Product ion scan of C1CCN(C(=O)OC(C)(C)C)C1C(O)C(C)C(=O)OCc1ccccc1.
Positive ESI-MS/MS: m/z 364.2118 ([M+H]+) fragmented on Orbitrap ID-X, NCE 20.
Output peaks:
**intense** 264.160
**moderate** 91.054 156.102
**faint** 138.091 246.149
